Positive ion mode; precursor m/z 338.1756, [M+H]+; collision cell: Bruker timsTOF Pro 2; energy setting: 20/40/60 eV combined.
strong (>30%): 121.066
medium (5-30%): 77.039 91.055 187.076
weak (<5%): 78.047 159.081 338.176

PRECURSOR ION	C21H24NO3+
FORMULA	C21H23NO3
RDBE	11
SMILES	COc1ccc(CN(C)C(=O)C2CC23CCOc2ccccc23)cc1
